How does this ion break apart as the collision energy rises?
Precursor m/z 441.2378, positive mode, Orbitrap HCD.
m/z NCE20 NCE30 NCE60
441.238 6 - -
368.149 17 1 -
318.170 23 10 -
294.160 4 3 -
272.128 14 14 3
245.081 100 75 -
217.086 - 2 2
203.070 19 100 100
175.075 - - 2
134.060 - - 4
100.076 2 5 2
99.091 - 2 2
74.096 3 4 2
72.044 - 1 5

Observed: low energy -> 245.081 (C14H13O4+) base peak; high energy -> 203.070 (C12H11O3+) base peak.
Q: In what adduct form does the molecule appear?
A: [M+H]+
Q: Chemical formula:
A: C25H32N2O5
Q: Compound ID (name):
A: 2-(3,4-dimethoxyphenyl)-N,N-diethyl-1-(4-methoxyphenyl)-6-oxopiperidine-3-carboxamide
Q: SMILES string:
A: CCN(CC)C(=O)C1CCC(=O)N(c2ccc(OC)cc2)C1c1ccc(OC)c(OC)c1
